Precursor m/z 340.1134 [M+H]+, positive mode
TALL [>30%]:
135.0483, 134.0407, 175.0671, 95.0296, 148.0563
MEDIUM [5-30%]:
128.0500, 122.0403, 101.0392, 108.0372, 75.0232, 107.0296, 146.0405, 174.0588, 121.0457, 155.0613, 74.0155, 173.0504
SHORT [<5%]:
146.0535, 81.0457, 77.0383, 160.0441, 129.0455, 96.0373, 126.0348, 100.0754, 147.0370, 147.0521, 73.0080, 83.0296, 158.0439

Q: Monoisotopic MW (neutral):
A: 339.1053
Q: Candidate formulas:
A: C10H22ClN7S2 (-1.6 ppm), C15H18FN3O3S (+2.5 ppm), C20H15F2NO2 (-2.8 ppm), C15H21N3O2S2 (-4.1 ppm), C13H15F2N7S (-4.9 ppm); 74 CHNOPSFCl formulas within 10 ppm
Q: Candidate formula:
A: C15H18FN3O3S
Q: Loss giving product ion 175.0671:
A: C5H11NO3S
Q: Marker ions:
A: 77.0383 = phenyl
Q: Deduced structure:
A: CCNC(=O)CCS(=O)(=O)Cc1ccn(-c2cccc(F)c2)n1
Q: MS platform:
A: Bruker timsTOF Pro 2
Q: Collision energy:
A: 60 eV
Q: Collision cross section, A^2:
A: 174.2
